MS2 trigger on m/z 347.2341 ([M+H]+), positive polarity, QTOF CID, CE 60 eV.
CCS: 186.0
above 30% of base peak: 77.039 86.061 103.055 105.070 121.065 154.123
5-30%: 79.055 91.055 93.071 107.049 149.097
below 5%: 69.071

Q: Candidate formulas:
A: C17H31FN2O4 (+0.1 ppm), C20H30N2O3 (+3.4 ppm), C15H31ClN6O (+5.9 ppm); 19 CHNOPSFCl formulas within 10 ppm
Q: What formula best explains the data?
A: C20H30N2O3
Q: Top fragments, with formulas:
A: 121.065 C8H9O+; 103.055 C8H7+; 86.061 C4H8NO+
Q: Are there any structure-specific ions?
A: 91.055 = benzyl/tropylium; 77.039 = phenyl
Q: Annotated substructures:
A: amide; tertiary amine; benzene ring; morpholine
Q: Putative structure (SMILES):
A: C(C)Oc1ccccc1C(C)NC(=O)C1COCCN1C1CCCC1
